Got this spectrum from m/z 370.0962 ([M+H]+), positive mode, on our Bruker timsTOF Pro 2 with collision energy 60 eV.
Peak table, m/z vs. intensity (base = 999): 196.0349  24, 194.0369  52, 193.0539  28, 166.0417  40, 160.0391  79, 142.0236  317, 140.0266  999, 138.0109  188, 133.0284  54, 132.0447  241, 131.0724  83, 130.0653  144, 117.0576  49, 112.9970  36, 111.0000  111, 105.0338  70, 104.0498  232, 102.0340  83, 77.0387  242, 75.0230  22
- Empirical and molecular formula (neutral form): C19H16ClN3O3
- Functional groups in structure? amide; lactam; benzene ring; aryl chloride
- 2D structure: o1nc(CC(=O)NC2CCN(c3ccc(Cl)cc3)C2=O)c2ccccc12
